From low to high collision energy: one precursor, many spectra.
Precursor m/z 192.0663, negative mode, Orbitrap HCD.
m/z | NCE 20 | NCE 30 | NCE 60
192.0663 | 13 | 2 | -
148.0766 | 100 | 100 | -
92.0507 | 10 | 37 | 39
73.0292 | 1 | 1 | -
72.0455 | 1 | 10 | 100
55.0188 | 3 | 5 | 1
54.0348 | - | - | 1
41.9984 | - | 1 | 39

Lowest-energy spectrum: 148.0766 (C9H10NO-) on top. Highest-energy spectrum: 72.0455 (C3H6NO-) on top.
Q: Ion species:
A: [M-H]-
Q: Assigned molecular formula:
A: C10H11NO3
Q: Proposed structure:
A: CCC(=O)Nc1cccc(C(=O)O)c1
